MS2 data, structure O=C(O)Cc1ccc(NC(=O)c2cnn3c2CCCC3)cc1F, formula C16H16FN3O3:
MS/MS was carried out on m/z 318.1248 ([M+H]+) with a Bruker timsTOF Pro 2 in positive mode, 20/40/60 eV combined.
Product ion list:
318.126 100% <C16H17FN3O3+> | 149.072 98% | 123.092 12% | 81.045 7% <C4H5N2+> | 121.040 6% | 124.056 6% <C7H7FN+> | 121.076 5% <C7H9N2+> | 94.066 4% | 126.035 3%
CCS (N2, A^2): 169.7
